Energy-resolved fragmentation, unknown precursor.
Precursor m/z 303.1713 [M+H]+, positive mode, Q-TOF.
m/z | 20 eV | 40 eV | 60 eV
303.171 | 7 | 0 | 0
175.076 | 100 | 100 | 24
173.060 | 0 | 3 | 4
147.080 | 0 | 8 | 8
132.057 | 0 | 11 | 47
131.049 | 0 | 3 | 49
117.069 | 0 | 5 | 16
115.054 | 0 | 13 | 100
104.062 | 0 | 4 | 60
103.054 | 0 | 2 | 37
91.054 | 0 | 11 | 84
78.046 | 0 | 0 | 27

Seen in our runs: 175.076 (C11H11O2+) tops the low-energy scan, 115.054 (C9H7+) tops the high-energy scan.
- Which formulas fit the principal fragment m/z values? 175.076 C11H11O2+; 132.057 C9H8O+; 131.049 C9H7O+; 117.069 C9H9+; 115.054 C9H7+; 104.062 C8H8+; 103.054 C8H7+; 91.054 C7H7+
- Formula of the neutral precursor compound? C17H22N2O3
- Structure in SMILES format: NC(=O)C1CN(C(=O)c2ccc(OC)c(C3CC3)c2)CC1C
